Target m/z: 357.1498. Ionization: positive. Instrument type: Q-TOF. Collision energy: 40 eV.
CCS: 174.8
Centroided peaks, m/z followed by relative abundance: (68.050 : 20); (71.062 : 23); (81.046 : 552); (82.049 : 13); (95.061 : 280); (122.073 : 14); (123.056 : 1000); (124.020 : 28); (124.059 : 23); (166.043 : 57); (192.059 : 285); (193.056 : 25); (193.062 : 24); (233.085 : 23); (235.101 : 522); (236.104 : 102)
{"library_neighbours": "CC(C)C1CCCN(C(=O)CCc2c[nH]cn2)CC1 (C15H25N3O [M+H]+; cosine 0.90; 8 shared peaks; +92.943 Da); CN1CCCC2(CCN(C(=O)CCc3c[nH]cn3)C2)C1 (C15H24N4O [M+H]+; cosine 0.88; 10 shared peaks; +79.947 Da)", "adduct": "[M+H]+", "candidate_formulas": "C17H20N6OS (+1.7 ppm), C8H20F4N6O5 (-1.7 ppm), C12H20F4N6S (+5.3 ppm); 77 CHNOPSFCl formulas within 10 ppm", "formula": "C17H20N6OS", "precursor_ion": "C17H21N6OS+", "fragments": "235.101 C11H15N4S+; 192.059 C9H10N3S+; 123.056 C6H7N2O+; 95.061 C5H7N2+; 81.046 C4H5N2+", "groups": "amide; piperazine; thiophene; imidazole; pyrimidine", "smiles": "Cc1cc2c(N3CCN(C(=O)CCc4c[nH]cn4)CC3)ncnc2s1", "name": "3-(1H-imidazol-4-yl)-1-(4-{6-methylthieno[2,3-d]pyrimidin-4-yl}piperazin-1-yl)propan-1-one"}
